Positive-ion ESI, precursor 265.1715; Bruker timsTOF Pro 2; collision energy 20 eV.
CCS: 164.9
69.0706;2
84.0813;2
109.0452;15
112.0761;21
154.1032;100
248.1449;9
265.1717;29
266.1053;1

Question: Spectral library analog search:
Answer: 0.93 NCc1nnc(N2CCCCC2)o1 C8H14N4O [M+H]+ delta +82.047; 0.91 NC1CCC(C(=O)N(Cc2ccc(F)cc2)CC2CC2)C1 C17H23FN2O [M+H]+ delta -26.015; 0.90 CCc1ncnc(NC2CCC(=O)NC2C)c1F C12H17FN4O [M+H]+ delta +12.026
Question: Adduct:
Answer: [M+H]+
Question: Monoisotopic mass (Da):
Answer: 264.1638
Question: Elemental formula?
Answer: C15H21FN2O
Question: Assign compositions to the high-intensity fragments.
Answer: 154.1032 C9H13FN+, 112.0761 C6H10NO+, 109.0452 C7H6F+
Question: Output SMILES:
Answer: CCN(Cc1cccc(F)c1)C(=O)C1CCCC1N
